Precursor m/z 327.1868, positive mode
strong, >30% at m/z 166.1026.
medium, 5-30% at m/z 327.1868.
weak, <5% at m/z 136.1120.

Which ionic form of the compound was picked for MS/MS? [M+H]+. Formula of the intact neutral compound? C20H23FN2O. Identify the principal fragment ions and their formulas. 166.1026 C10H13FN+. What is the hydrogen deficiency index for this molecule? 10. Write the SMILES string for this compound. O=C(NCCCc1ccccc1)NCC1(c2ccc(F)cc2)CC1. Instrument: Orbitrap ID-X. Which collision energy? 15% (normalized).
